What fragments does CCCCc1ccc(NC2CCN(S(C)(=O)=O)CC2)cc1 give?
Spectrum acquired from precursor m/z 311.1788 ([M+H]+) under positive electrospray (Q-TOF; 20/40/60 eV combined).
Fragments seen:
311.1790/81 C16H27N2O2S+
164.0544/5
162.0590/100 C6H12NO2S+
150.1281/41 C10H16N+
108.0118/23 C2H6NO2S+
106.0656/3 C7H8N+
94.0655/9 C6H8N+
91.0546/3 C7H7+
84.0811/92 C5H10N+
83.0732/9 C5H9N+
82.0656/7 C5H8N+
78.9855/2 CH3O2S+
68.0500/3 C4H6N+
Ion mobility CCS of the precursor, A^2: 177.9
